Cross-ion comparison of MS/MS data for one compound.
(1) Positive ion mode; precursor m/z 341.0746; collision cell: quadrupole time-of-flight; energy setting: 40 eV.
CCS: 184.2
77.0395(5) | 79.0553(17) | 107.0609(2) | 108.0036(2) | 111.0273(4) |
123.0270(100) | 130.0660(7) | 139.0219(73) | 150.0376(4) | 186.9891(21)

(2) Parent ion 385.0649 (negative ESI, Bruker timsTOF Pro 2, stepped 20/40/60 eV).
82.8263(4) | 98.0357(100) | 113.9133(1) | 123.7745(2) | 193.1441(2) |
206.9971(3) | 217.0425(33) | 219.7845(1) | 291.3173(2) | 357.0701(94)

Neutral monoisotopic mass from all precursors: 340.0673 from 341.0746 as [M+H]+, 340.0667 from 385.0649 as [M+HCOO]-.
Question: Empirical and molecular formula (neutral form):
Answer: C13H16N4O3S2
Question: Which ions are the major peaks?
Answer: from the [M+H]+ precursor, 186.9891 C7H7O2S2+, 123.0270 C7H7S+, 111.0273 C6H7S+, 79.0553 C6H7+, 77.0395 C6H5+
Question: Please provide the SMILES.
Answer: S(C)c1ccc(S(=O)(=O)N2CC(n3cc(CO)nn3)C2)cc1
